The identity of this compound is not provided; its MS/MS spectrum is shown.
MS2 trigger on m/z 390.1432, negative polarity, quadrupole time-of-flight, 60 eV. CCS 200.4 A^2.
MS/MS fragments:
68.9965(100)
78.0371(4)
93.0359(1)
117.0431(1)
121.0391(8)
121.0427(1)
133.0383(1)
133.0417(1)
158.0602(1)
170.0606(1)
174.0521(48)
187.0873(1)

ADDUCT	[M-H]-
FORMULA	C20H20F3N3O2
SMILES	C(F)(F)(F)Cc1ccc(NC(=O)C2CCN(C(=O)c3ccccn3)CC2)cc1
